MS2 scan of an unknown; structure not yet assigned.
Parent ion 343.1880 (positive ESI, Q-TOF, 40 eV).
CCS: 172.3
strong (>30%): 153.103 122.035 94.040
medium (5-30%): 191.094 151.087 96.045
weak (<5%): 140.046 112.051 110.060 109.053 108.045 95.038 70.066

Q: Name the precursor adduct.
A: [M+H]+
Q: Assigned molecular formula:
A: C17H22N6O2
Q: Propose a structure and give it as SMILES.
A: c1(C(=O)N2CCC(Oc3ccnc(CN(C)C)c3)C2)nccnc1N
Q: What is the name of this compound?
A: 3-[3-({2-[(dimethylamino)methyl]pyridin-4-yl}oxy)pyrrolidine-1-carbonyl]pyrazin-2-amine
